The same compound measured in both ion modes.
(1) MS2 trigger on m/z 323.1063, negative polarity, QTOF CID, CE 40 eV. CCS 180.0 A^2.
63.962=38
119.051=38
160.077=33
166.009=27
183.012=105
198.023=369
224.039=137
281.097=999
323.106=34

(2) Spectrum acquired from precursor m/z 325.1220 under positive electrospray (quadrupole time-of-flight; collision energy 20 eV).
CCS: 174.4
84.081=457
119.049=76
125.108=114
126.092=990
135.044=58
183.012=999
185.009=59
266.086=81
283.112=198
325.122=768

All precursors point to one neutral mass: 324.1136 from 323.1063 as [M-H]-, 324.1147 from 325.1220 as [M+H]+.
FORMULA: C15H20N2O4S
FRAGMENTS: from the [M+H]+ precursor, 283.112 C13H19N2O3S+, 183.012 C8H7O3S+, 126.092 C7H12NO+, 125.108 C7H13N2+, 84.081 C5H10N+
NAME: N-(1-acetylpiperidin-4-yl)-2,3-dihydro-1-benzofuran-5-sulfonamide
SMILES: CC(=O)N1CCC(NS(=O)(=O)c2ccc3c(c2)CCO3)CC1
